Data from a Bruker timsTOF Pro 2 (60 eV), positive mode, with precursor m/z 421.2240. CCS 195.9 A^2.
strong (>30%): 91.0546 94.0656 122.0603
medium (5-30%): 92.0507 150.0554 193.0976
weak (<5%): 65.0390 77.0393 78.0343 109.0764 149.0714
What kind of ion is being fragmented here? [M+H]+. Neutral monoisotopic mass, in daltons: 420.2161. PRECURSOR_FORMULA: C24H29N4O3+. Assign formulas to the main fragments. 193.0976 C10H13N2O2+; 150.0554 C8H8NO2+; 122.0603 C7H8NO+; 94.0656 C6H8N+; 92.0507 C6H6N+; 91.0546 C7H7+. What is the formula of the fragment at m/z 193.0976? C10H13N2O2+. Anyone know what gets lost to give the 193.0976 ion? C14H16N2O. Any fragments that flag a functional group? 91.0546 = benzyl/tropylium. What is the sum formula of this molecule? C24H28N4O3. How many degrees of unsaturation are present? 13. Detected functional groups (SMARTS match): amide, benzene ring, pyridine, morpholine, pyrazole. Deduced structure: Cc1ccn(CC(=O)N2CCOCC2c2c(C)nn(Cc3ccccc3)c2C)c(=O)c1.
